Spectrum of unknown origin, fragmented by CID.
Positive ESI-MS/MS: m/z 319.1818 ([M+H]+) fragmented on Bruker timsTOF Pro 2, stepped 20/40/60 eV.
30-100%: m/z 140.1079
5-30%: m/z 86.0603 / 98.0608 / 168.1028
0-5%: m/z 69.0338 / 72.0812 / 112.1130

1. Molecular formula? C18H23FN2O2
2. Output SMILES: CC(C)C(C(=O)NC1CC1c1ccc(F)cc1)N1CCCC1=O
